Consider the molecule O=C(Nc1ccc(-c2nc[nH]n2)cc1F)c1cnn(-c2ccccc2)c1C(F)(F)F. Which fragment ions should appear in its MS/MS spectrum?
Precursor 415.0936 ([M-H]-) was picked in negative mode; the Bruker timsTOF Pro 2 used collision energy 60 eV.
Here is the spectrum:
m/z, Abund
211.0498, 10
203.0379, 85
184.0379, 14
177.0587, 9
176.0508, 10
149.0395, 7
141.0461, 100
92.0505, 23
Ion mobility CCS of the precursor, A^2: 196.0
